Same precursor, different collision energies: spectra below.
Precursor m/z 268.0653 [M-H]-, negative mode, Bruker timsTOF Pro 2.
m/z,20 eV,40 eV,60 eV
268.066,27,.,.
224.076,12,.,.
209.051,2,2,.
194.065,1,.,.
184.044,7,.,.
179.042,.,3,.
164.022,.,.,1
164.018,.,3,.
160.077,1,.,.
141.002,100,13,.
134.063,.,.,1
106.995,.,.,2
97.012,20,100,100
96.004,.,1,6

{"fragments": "224.076 C11H14NO2S-; 97.012 C5H5S-", "formula": "C12H15NO4S", "smiles": "Cc1cscc1C(=O)N1CCOC(CC(=O)O)C1", "name": "2-[4-(4-methylthiophene-3-carbonyl)morpholin-2-yl]acetic acid"}
